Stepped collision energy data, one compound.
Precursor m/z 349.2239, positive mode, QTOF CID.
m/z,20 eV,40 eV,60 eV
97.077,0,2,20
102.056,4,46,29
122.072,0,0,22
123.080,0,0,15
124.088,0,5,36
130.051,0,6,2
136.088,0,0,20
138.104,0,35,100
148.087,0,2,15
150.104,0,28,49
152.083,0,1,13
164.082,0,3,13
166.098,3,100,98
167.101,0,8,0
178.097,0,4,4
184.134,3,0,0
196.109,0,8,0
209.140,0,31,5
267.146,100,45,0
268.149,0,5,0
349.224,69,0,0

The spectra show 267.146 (C12H19N4O3+) as the strongest signal at low energy, with 138.104 (C7H12N3+) taking its place at high energy.
Question: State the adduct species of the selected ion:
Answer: [M+H]+
Question: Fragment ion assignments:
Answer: 267.146 C12H19N4O3+; 209.140 C10H17N4O+; 166.098 C8H12N3O+; 164.082 C8H10N3O+; 152.083 C7H10N3O+; 150.104 C8H12N3+; 148.087 C8H10N3+; 138.104 C7H12N3+
Question: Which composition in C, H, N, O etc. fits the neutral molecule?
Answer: C18H28N4O3
Question: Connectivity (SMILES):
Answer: CN(C)c1nccc(C2CN(C(=O)COC3CCCCC3)CCO2)n1
